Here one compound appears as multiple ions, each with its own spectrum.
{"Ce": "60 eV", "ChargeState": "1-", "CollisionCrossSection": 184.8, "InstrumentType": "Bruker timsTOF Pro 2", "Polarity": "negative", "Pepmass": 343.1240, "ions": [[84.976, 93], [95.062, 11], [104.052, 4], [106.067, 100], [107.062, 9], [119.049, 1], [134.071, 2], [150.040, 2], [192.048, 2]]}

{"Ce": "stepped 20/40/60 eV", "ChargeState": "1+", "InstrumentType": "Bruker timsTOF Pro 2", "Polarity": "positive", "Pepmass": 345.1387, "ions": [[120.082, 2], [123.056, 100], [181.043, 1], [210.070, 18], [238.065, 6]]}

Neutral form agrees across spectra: 344.1313 from 343.1240 as [M-H]-; 344.1314 from 345.1387 as [M+H]+.
formula	C17H20N4O2S
fragments	from the [M-H]- precursor, 107.062 C6H7N2-, 106.067 C7H8N-, 104.052 C7H6N-, 95.062 C5H7N2-, 84.976 C3HOS-
smiles	Cc1ccc(NC(=O)C2CSCN2C(=O)c2cc(C)nn2C)cc1
